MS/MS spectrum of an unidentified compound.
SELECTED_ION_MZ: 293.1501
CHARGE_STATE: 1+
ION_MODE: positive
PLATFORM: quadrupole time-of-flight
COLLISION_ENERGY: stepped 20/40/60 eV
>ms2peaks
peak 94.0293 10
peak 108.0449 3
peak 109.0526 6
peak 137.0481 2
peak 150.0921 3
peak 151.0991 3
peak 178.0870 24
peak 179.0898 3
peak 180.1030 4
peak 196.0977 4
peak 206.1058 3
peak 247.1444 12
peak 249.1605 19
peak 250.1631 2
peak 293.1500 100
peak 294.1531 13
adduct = [M+H]+
formula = C15H20N2O4
smiles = CC(C)Cc1cc(C(=O)N2CCCC2C(=O)O)cc(O)n1
name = (2S)-1-[2-hydroxy-6-(2-methylpropyl)pyridine-4-carbonyl]pyrrolidine-2-carboxylic acid
